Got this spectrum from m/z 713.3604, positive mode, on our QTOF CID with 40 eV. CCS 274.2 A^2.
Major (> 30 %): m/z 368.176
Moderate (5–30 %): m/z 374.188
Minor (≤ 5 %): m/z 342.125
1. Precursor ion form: [2M+Na]+
2. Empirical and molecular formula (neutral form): C19H24FN3O2
